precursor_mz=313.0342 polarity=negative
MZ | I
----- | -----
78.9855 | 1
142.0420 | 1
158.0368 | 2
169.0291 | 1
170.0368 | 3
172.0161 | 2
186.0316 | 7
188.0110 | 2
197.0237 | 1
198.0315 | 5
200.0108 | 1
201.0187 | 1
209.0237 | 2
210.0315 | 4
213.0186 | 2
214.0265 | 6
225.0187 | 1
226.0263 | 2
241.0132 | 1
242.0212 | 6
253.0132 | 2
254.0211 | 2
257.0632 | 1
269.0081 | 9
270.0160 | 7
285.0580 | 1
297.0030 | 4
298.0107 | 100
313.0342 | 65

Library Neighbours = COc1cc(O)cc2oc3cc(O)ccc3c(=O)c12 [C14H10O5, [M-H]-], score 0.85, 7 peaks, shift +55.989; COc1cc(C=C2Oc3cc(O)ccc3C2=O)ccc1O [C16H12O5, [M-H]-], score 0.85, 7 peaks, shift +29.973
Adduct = [M-H]-
Formula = C16H10O7
Class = Isoflavonoids / Coumestans
Np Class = Shikimates and Phenylpropanoids; Isoflavonoids; Coumestan
Smiles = COc1cc(O)c2c(c1)oc(=O)c1c3cc(O)c(O)cc3oc21
Name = Wedelolactone
Instrument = Orbitrap ID-X
Collision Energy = merged NCE 20/30/60
